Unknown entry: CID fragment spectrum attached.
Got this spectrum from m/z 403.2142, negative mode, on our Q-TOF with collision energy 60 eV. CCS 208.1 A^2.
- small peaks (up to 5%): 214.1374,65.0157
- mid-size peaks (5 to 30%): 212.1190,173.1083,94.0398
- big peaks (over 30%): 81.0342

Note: [M-H]- assumed; M = 403.2142 + 1.0073 = 404.2215 Da.
formula_candidates=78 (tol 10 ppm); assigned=C24H28N4O2; error=+0.6 ppm; rdbe=13
Observed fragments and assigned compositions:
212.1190 C13H14N3-, loss of C11H13NO2
94.0398 C4H4N3-, loss of C20H23NO2
Fragment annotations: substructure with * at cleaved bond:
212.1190 *Nc1ccnn1Cc1ccc(C(C)C)cc1
94.0398 *Cn1nccc1N*
The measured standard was N'-(2-phenylpropan-2-yl)-N-(1-{[4-(propan-2-yl)phenyl]methyl}-1H-pyrazol-5-yl)ethanediamide (C24H28N4O2), SMILES c1(C(C)(C)NC(=O)C(=O)Nc2ccnn2Cc2ccc(C(C)C)cc2)ccccc1.
